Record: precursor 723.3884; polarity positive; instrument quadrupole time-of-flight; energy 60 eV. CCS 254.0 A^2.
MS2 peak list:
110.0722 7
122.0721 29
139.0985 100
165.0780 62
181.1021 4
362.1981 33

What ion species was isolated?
[2M+H]+
Elemental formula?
C21H23N5O
Which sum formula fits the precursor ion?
C42H47N10O2+
Which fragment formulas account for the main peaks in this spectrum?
362.1981 C21H24N5O+, 165.0780 C7H9N4O+, 139.0985 C6H11N4+
2D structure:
C(NC(=O)NCc1cccc(-c2cccc(C)c2)c1)c1nnc2n1CCC2
Name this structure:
1-({3'-methyl-[1,1'-biphenyl]-3-yl}methyl)-3-({5H,6H,7H-pyrrolo[2,1-c][1,2,4]triazol-3-yl}methyl)urea
